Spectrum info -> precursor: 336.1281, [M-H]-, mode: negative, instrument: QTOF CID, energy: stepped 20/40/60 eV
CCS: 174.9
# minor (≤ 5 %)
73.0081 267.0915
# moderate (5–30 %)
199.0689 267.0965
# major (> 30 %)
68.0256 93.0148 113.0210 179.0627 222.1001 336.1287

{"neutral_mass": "337.1350", "precursor_ion": "C15H16F2N5O2-", "fragments": "222.1001 C9H12N5O2-; 179.0627 C9H8FN2O-; 113.0210 C6H3F2-; 93.0148 C6H2F-; 68.0256 C2H2N3-", "formula": "C15H17F2N5O2", "rdbe": "9", "groups": "amide, benzene ring, aryl fluoride", "smiles": "O=C(CCCn1cncn1)NCCNC(=O)c1ccc(F)cc1F", "name": "N-{2-[(2,4-difluorophenyl)formamido]ethyl}-4-(1H-1,2,4-triazol-1-yl)butanamide"}
